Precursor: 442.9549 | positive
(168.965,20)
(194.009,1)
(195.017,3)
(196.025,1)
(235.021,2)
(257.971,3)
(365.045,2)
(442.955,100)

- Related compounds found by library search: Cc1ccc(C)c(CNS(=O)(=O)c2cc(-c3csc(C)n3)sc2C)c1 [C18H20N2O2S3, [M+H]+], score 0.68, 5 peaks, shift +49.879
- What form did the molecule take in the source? [M+H]+
- Best-fit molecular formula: C16H15BrN2O2S3
- Which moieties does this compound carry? sulfonamide; benzene ring; thiophene; thiazole; aryl bromide
- Structure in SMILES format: Cc1nc(-c2cc(S(=O)(=O)NCc3ccc(Br)cc3)c(C)s2)cs1
- Instrument: Orbitrap ID-X
- Collision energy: NCE 20
